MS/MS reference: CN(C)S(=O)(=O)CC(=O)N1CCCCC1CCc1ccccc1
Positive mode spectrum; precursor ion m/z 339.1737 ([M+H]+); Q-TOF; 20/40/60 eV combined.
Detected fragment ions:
# mz|I(rel)|assignment
91.0548|37|C7H7+
98.0971|18|C6H12N+
117.0706|22|C9H9+
131.0860|14|C10H11+
188.1437|13|C13H18N+
294.1162|100|C15H20NO3S+
339.1741|11|C17H27N2O3S+
Ion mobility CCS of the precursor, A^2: 172.3
